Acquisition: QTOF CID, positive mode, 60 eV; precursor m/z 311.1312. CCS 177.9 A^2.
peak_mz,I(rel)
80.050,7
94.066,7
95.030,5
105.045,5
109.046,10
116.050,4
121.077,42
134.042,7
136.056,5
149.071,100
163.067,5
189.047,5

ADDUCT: [M+H]+
FORMULA: C17H15FN4O
SMILES: Cc1ccc(NC(=O)c2ccn(-c3cccc(F)c3)n2)c(C)n1
NAME: N-(2,6-dimethylpyridin-3-yl)-1-(3-fluorophenyl)-1H-pyrazole-3-carboxamide
